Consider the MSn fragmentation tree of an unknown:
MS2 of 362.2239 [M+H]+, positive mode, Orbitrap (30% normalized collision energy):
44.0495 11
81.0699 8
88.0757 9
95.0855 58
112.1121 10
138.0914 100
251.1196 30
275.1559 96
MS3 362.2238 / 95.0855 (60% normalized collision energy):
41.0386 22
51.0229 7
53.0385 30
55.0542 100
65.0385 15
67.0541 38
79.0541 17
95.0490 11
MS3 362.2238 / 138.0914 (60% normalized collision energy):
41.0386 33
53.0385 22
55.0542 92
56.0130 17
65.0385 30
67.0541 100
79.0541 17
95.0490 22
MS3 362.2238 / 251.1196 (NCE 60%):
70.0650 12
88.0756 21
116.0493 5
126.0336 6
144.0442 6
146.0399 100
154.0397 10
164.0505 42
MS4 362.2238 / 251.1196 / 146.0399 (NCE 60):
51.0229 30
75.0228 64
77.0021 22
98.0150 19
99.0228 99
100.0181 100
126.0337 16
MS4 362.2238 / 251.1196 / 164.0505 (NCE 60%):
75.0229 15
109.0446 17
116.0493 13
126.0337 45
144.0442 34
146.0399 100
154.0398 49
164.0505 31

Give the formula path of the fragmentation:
C20H29FN3O2+, minus C13H18FN3O2 gives C7H11+
C20H29FN3O2+, minus C12H17FN2O gives C8H12NO+
C20H29FN3O2+, minus C7H13N gives C13H16FN2O2+, minus C4H11NO2 gives C9H5FN+
C20H29FN3O2+, minus C7H13N gives C13H16FN2O2+, minus C4H9NO gives C9H7FNO+
Give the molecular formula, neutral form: C20H28FN3O2. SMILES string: O=C(NCC(c1ccccc1F)N1CCOCC1)N1CCC(C2CC2)C1.
